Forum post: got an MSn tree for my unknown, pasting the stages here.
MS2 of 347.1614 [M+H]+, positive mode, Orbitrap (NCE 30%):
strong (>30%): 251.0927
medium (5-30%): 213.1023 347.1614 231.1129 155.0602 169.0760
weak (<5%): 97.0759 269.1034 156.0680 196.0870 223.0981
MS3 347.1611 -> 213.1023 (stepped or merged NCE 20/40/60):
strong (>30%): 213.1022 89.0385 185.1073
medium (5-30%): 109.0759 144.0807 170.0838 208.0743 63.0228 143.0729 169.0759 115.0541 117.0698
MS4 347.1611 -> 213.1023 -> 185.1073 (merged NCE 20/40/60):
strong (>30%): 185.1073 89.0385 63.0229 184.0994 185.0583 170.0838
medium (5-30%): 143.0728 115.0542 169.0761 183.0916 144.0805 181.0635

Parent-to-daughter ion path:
C19H19N6O+ -(C6H6N4)-> C13H13N2O+ -(CO)-> C12H13N2+
Q: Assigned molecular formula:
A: C19H18N6O
Q: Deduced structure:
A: c1ccc(Cn2nc(C)cc2C)cc1C(=O)Nc1cn2cccnc2n1
Q: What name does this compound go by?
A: 3-[(3,5-dimethyl-1H-pyrazol-1-yl)methyl]-N-{imidazo[1,2-a]pyrimidin-2-yl}benzamide
